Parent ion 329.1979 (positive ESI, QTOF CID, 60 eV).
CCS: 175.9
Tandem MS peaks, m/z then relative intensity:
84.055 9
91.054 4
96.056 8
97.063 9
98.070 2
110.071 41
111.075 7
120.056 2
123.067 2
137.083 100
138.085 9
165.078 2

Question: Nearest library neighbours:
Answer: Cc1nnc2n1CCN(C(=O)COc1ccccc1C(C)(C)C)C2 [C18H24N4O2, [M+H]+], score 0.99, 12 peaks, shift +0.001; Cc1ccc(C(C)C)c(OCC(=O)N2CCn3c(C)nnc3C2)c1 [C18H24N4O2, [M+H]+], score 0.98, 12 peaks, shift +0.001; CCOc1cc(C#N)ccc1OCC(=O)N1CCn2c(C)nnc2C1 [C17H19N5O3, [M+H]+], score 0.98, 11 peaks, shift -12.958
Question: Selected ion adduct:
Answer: [M+H]+
Question: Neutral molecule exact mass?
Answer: 328.1899
Question: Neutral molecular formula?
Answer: C18H24N4O2
Question: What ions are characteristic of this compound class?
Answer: 91.054 = benzyl/tropylium
Question: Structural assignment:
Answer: CCC(C)c1ccccc1OCC(=O)N1CCn2c(C)nnc2C1
